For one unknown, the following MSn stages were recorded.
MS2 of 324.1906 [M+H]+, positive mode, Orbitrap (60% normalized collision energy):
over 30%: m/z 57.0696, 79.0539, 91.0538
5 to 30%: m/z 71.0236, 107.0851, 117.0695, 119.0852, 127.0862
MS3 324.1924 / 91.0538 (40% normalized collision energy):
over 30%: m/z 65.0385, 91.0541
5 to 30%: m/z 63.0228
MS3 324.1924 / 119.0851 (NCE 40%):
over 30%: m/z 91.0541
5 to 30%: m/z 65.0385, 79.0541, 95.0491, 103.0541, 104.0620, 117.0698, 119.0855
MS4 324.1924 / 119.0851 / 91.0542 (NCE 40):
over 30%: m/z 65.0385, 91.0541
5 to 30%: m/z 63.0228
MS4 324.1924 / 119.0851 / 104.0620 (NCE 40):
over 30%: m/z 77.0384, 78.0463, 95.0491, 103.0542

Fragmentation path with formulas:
C16H26N3O4+, minus C9H19N3O4 gives C7H7+
C16H26N3O4+, minus C7H15N3O4 gives C9H11+, minus C2H4 gives C7H7+
C16H26N3O4+, minus C7H15N3O4 gives C9H11+, minus CH3 gives C8H8+
Q: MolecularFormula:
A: C16H25N3O4
Q: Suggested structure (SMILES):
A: CC(C)(C)c1nnc(C(=O)NCC2CCC3(CCOCC3)O2)o1
